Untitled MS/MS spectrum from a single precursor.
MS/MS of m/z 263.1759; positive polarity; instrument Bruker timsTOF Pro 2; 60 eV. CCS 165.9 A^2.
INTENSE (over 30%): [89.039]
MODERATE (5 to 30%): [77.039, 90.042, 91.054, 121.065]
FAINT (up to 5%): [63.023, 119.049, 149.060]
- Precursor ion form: [M+H]+
- Give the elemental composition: C15H22N2O2
- Give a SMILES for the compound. CNC1CCCN(C(=O)c2cccc(COC)c2)C1
